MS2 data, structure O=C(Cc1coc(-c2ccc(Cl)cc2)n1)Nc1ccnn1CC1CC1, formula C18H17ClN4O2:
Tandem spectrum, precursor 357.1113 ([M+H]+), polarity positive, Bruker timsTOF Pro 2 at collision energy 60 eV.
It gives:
strong (>30%): 84.0558 102.0466 137.0158
medium (5-30%): 96.0561 101.0391 110.0356 111.0000 122.0353 138.9950 164.0268
weak (<5%): 75.0232 83.0130 110.0711 120.0564 138.1037 220.0170
Ion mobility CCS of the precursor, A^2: 182.7
